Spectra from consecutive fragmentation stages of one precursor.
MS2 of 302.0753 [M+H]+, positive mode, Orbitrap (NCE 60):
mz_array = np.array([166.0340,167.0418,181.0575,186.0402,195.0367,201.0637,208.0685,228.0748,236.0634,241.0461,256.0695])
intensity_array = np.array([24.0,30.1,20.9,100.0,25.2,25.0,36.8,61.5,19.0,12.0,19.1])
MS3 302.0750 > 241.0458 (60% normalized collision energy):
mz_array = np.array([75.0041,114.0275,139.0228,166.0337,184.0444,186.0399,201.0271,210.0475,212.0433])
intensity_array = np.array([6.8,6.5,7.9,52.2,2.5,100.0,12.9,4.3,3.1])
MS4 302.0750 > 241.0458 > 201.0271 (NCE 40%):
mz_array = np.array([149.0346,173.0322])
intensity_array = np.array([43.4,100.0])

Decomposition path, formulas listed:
C12H11F3N3O3+ -(C2H5O2)-> C10H6F3N3O+ -(C2H2N)-> C8H4F3N2O+
What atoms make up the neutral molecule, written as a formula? C12H10F3N3O3. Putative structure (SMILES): CC(NC(=O)c1ccn2cc(C(F)(F)F)nc2c1)C(=O)O.
